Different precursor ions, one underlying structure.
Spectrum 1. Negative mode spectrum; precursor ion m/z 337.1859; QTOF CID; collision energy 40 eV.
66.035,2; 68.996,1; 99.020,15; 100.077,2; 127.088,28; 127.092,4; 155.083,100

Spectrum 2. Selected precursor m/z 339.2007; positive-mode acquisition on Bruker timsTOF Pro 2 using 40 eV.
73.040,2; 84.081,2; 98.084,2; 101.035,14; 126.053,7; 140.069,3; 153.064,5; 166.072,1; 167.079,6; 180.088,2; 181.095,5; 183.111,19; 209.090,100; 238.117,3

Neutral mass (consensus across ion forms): 338.1932 from 337.1859 as [M-H]-, 338.1934 from 339.2007 as [M+H]+
Based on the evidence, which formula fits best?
C14H25F3N4O2
Assign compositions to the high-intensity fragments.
from the [M-H]- precursor, 155.083 C7H11N2O2-; 127.088 C6H11N2O-; 99.020 C3H3N2O2-
Molecular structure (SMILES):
CC1CN(C(=O)NCC(=O)NC(C)(C)C)CCN1CC(F)(F)F
